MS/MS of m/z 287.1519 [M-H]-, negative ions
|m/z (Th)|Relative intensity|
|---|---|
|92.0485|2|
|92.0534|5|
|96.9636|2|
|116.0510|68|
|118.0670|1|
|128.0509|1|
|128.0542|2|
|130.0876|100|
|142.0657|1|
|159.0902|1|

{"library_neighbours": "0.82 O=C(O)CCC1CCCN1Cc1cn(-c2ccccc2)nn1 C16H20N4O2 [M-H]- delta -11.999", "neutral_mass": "288.1586", "candidate_formulas": "C8H20N10S (-0.5 ppm), C15H20N4O2 (+1.9 ppm), C14H25ClN2O2 (-4.4 ppm), C12H24N4O2S (-9.8 ppm); 15 CHNOPSFCl formulas within 10 ppm", "formula": "C15H20N4O2", "smiles": "CCC(C)N(CC(=O)O)Cc1cn(-c2ccccc2)nn1", "instrument": "Bruker timsTOF Pro 2", "collision_energy": "40 eV", "ccs": "174.0"}
